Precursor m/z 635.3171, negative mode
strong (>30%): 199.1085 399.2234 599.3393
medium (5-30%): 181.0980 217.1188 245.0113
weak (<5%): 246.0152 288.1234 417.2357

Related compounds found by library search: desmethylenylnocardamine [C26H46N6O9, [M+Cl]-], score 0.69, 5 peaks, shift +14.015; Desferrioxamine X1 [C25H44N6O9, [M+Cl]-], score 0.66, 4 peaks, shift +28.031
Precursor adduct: [M+Cl]-
How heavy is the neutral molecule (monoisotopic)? 600.3483
Which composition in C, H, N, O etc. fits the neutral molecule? C27H48N6O9
For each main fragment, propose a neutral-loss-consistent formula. 599.3393 C27H47N6O9-
NEUTRAL_LOSSES: ClH (hydrogen chloride) to 599.3393
How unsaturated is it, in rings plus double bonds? 7
How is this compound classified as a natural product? Amino acids and Peptides; Oligopeptides; Cyclic peptides
What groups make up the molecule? lactam
Connectivity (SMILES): O=C1CCC(=O)N(O)CCCCCNC(=O)CCC(=O)N(O)CCCCCNC(=O)CCC(=O)N(O)CCCCCN1
Can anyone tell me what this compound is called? Nocardamine
Organisms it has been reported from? Streptomyces coelicolor, Streptomyces albidoflavus, Streptomyces wadayamensis, Streptomyces parvulus and others
Which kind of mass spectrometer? Orbitrap ID-X
Which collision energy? NCE 20%
